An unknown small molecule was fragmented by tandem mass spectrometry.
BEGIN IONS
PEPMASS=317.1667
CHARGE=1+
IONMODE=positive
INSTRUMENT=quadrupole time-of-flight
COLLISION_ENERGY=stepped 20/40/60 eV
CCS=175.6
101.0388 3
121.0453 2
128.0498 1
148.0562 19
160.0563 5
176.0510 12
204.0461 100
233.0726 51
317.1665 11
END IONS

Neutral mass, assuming [M+H]+: 317.1667 - 1.0073 = 316.1594 Da.
Candidates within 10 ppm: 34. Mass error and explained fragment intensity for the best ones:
C11H21FN8S +0.1 ppm, 90%
C18H21FN2O2 +2.3 ppm, 100%
C8H19F3N8O2 +3.5 ppm, 97%
C11H18F2N8O +7.1 ppm, 90%
C13H24N4O3S +7.9 ppm, 92%
Fragment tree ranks C18H21FN2O2 first (+2.3 ppm, RDBE 9).
Annotated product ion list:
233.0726 C12H10FN2O2+, loss of C6H12
204.0461 C11H7FNO2+, loss of C7H15N
176.0510 C10H7FNO+, loss of C8H15NO
160.0563 C10H7FN+, loss of C8H15NO2
148.0562 C9H7FN+, loss of C9H15NO2
Which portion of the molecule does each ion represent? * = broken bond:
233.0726 *CN(*)C(=O)c1c[nH]c2c(C)cc(F)cc2c1=O
204.0461 *C(=O)c1c[nH]c2c(C)cc(F)cc2c1=O
176.0510 *c1c[nH]c2c(C)cc(F)cc2c1=O
Annotation: Cc1cc(F)cc2c(=O)c(C(=O)N3CC(C)(C)C3(C)C)c[nH]c12, C18H21FN2O2
